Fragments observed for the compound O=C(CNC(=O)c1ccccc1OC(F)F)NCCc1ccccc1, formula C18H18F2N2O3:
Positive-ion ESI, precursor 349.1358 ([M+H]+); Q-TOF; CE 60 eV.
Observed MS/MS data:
95.0295: 1000 | 123.0246: 791 | 105.0703: 502 | 171.0262: 391 | 121.0289: 139 | 75.0233: 130 | 79.0543: 71 | 103.0545: 62 | 77.0387: 61 | 74.0152: 47 | 91.0546: 39 | 143.0309: 27
Ion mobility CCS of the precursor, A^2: 179.2
